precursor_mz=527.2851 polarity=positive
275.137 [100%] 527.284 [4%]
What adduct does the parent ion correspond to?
[2M+Na]+
Exact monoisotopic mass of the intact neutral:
252.1474
Formula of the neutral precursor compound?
C13H20N2O3
Top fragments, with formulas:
275.137 C13H20N2NaO3+
Which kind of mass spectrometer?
Bruker timsTOF Pro 2
CE:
20 eV
CCS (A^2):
266.8
